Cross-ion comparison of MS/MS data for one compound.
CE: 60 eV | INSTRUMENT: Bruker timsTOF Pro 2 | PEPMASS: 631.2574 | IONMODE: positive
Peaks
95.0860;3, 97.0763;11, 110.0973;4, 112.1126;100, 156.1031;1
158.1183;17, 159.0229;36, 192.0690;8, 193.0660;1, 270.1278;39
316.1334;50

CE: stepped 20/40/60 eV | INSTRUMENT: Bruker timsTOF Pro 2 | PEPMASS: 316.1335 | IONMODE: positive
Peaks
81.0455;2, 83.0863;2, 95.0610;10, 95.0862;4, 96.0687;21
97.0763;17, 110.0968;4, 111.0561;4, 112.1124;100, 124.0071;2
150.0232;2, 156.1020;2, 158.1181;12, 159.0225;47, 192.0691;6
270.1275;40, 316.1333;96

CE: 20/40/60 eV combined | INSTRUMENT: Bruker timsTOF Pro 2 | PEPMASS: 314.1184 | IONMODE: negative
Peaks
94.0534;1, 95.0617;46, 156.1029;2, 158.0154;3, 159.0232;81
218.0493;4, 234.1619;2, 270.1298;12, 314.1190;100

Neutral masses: 315.1251 from 631.2574 as [2M+H]+; 315.1262 from 316.1335 as [M+H]+; 315.1257 from 314.1184 as [M-H]-.
Formula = C13H21N3O4S
Fragments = from the [2M+H]+ precursor, 192.0690 C7H14NO3S+; 158.1183 C8H16NO2+; 112.1126 C7H14N+; 110.0973 C7H12N+; 97.0763 C5H9N2+
Smiles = Cc1n[nH]c(C)c1S(=O)(=O)N1CCCCCCC1C(=O)O
Name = 1-[(3,5-dimethyl-1H-pyrazol-4-yl)sulfonyl]azocane-2-carboxylic acid
